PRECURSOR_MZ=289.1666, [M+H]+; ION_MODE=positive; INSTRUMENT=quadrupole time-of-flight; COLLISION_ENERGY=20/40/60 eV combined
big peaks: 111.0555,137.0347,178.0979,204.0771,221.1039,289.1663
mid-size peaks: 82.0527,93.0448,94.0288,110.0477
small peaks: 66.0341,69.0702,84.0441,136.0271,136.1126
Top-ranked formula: C15H20N4O2. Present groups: nitrile, urea, pyridine. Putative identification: 1-[3-(3-cyanopropoxy)pyridin-2-yl]-3-(1-methylcyclobutyl)urea. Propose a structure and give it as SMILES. CC1(NC(=O)Nc2ncccc2OCCCC#N)CCC1.
